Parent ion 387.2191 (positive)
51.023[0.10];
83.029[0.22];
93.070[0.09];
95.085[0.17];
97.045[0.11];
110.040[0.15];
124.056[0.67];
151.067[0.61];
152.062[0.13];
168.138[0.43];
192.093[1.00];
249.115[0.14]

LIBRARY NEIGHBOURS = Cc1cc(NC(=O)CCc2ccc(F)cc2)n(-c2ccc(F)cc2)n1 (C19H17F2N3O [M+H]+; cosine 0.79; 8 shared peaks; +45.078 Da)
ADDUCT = [M+H]+
NEUTRAL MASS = 386.2118
CANDIDATE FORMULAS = C21H27FN4O2 (0.0 ppm), C12H29F2N8O2P (-0.2 ppm), C20H34O5S (-2.3 ppm); 33 CHNOPSFCl formulas within 5 ppm
FORMULA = C21H27FN4O2
SMILES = C12(CCCC1NCC(=O)Nc1cc(C)nn1-c1ccc(F)cc1)CCOCC2
INSTRUMENT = Orbitrap ID-X, MSn scans merged into one pseudo-MS2
COLLISION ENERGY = NCE 20/30/40/60 merged
